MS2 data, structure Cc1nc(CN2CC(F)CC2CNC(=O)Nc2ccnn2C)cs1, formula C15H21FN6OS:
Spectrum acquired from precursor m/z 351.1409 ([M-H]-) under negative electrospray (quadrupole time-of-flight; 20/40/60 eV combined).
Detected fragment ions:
81.033 = 15 / 94.042 = 3 / 96.057 = 100 = C4H6N3- / 254.077 = 6 = C11H13FN3OS- / 351.141 = 9 = C15H20FN6OS-
CCS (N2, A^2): 195.5
